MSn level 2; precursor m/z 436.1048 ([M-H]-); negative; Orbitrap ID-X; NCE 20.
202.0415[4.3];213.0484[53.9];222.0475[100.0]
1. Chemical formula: C22H17F2N5OS
2. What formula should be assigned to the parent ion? C22H16F2N5OS-
3. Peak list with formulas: 213.0484 C12H9N2S-
4. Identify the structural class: Benzenoids > Benzene and substituted derivatives > Phenylpropanes
5. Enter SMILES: CC(c1nc(-c2ccc(C#N)cc2)cs1)C(O)(Cn1cncn1)c1cc(F)ccc1F
6. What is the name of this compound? Isavuconazole
